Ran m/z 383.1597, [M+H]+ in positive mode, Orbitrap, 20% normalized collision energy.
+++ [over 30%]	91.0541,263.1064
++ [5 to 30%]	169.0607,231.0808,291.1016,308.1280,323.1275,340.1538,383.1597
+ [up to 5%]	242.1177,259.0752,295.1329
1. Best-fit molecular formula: C21H22N2O5
2. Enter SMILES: COC(=O)C1=C(C)NC(=O)NC1c1ccc(OCc2ccccc2)c(OC)c1
